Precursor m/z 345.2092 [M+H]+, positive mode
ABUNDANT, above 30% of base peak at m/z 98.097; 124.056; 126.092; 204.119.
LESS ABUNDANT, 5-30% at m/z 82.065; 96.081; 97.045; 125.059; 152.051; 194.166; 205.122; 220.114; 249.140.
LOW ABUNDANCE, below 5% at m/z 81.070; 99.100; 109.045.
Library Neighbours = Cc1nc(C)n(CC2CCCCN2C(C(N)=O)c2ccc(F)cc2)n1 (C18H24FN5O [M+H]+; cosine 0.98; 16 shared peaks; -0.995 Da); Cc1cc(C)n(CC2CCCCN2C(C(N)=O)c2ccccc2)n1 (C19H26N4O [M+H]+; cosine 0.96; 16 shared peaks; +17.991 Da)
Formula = C19H25FN4O
Groups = amide; tertiary amine; benzene ring; piperidine; pyrazole; aryl fluoride
Smiles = Cc1cc(C)n(CC2CCCCN2C(C(N)=O)c2ccc(F)cc2)n1
Instrument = Bruker timsTOF Pro 2
Collision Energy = 40 eV
Ccs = 177.6
